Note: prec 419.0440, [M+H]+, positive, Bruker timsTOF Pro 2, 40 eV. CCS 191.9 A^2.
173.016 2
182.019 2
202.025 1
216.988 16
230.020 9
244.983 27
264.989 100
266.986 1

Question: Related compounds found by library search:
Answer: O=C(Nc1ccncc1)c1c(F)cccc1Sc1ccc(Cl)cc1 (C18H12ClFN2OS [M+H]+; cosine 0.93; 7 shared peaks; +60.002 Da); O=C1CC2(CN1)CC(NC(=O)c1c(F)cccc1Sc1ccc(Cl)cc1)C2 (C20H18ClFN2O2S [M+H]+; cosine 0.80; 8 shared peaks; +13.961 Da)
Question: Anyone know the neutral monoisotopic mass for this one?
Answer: 418.0354
Question: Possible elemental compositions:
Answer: C16H16Cl2F4O4 (+1.3 ppm), C20H13ClF2N2O2S (+3.1 ppm), C11H10ClF2N10O2P (-3.6 ppm), C10H20ClFO12S (+4.6 ppm); 317 CHNOPSFCl formulas within 10 ppm
Question: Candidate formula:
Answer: C20H13ClF2N2O2S
Question: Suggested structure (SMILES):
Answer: NC(=O)c1cc(NC(=O)c2c(F)cccc2Sc2ccc(Cl)cc2)ccc1F
Question: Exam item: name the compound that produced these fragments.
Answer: 5-{2-[(4-chlorophenyl)sulfanyl]-6-fluorobenzamido}-2-fluorobenzamide
